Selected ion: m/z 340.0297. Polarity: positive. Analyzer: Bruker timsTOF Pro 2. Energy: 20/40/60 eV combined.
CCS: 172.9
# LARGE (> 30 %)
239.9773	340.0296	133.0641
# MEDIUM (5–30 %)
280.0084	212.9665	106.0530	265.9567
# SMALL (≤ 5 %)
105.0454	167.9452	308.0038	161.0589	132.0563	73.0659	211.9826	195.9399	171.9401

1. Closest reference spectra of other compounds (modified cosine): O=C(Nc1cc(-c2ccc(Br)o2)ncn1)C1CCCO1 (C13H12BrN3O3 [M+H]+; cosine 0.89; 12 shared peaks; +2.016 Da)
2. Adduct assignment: [M+H]+
3. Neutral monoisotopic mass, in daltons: 339.0219
4. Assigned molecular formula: C13H14BrN3O3
5. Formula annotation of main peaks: 308.0038 C12H11BrN3O2+, 280.0084 C11H11BrN3O+, 265.9567 C9H5BrN3O2+, 239.9773 C8H7BrN3O+, 211.9826 C7H7BrN3+, 132.0563 C7H6N3+, 73.0659 C4H9O+
6. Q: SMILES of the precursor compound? c1cc(Br)oc1-c1cc(NC(=O)C(CC)OC)ncn1
